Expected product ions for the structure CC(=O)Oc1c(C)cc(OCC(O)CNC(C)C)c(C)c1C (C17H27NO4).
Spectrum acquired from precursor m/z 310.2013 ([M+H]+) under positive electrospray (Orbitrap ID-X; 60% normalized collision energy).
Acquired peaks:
intense	56.0492 [C3H6N+] 58.0649 [C3H8N+] 72.0805 [C4H10N+] 74.0597 [C3H8NO+] 135.0803 [C9H11O+]
moderate	145.1011 [C11H13+] 165.0911 [C10H13O2+] 176.0834 [C11H12O2+]
